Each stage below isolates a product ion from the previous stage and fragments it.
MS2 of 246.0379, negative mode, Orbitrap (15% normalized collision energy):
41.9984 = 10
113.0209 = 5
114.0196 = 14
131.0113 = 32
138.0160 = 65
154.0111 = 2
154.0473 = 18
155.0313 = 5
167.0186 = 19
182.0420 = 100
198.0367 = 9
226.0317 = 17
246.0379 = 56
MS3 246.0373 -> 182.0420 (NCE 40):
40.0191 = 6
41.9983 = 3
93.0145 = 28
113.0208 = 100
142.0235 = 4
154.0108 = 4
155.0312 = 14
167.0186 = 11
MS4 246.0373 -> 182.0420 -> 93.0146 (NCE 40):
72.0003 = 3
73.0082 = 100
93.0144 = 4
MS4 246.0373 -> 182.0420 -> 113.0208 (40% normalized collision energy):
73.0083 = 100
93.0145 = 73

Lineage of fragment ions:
C10H7F3NO3- -(CHFO2)-> C9H6F2NO- -(C3H4FNO)-> C6H2F-
C10H7F3NO3- -(CHFO2)-> C9H6F2NO- -(C3H3NO)-> C6H3F2-
{"adduct": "[M-H]-", "formula": "C10H8F3NO3", "smiles": "CC(NC(=O)c1ccc(F)c(F)c1F)C(=O)O"}
